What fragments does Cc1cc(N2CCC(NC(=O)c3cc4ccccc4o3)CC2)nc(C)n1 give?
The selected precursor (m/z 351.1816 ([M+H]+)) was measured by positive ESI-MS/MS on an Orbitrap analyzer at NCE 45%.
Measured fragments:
107.0601   34 C6H7N2+, 124.0867   57 C6H10N3+, 136.0867   999 C7H10N3+, 145.0282   175 C9H5O2+, 151.0864   29, 162.1024   136 C9H12N3+, 190.1338   440 C11H16N3+, 351.1817   161 C20H23N4O2+
